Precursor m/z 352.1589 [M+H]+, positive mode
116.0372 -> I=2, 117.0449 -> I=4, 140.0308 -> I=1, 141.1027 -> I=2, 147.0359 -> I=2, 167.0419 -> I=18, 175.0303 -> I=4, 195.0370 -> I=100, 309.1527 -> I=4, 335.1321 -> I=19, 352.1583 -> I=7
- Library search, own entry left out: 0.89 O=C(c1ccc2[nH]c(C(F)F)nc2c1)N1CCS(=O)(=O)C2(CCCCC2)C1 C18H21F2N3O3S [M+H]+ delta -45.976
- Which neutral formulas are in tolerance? C16H19F2N5O2 (+2.7 ppm), C10H21N7O7 (+3.9 ppm), C13H23F2N5O2S (-6.9 ppm), C11H22FN7O3S (+7.8 ppm), C15H27ClFN3OS (-8.9 ppm); 51 CHNOPSFCl formulas within 10 ppm
- Empirical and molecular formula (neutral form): C16H19F2N5O2
- Which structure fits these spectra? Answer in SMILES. NC(=O)N1CCCC(CNC(=O)c2ccc3[nH]c(C(F)F)nc3c2)C1
- Assigned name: N-[(1-carbamoylpiperidin-3-yl)methyl]-2-(difluoromethyl)-1H-1,3-benzodiazole-5-carboxamide
- Which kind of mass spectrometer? Bruker timsTOF Pro 2
- Energy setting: 20/40/60 eV combined
- Collision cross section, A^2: 185.4
